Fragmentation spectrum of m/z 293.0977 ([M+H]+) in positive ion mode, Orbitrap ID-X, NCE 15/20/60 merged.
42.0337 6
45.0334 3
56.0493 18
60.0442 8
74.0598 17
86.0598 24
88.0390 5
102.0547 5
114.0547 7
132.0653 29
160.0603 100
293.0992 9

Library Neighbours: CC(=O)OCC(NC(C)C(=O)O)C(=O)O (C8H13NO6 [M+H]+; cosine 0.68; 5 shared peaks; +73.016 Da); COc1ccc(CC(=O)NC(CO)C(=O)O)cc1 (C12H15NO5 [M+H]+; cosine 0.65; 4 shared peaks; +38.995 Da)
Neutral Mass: 292.0907
Formula: C10H16N2O8
Precursor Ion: C10H17N2O8+
Rdbe: 4
Class: Organic acids and derivatives > Carboxylic acids and derivatives > Tetracarboxylic acids and derivatives
Name: EDTA
Smiles: N(CCN(CC(=O)O)CC(=O)O)(CC(=O)O)CC(=O)O
Reported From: Perilla frutescens, Microcystis aeruginosa
